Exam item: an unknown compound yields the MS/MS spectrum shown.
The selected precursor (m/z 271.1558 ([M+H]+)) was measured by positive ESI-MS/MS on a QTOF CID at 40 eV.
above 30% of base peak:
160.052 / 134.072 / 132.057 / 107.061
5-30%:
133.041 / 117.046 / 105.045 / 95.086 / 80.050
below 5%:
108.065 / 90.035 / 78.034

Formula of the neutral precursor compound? C15H18N4O. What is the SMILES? CC1CC1C1CC1NC(=O)Nc1cnn2ccccc12.
